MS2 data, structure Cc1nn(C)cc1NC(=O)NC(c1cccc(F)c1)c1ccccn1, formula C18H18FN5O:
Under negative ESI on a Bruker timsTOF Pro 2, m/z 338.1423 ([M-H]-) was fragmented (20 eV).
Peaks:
over 30%: m/z 227.063 201.083
5 to 30%: m/z 338.141 110.073
up to 5%: m/z 136.050 103.032
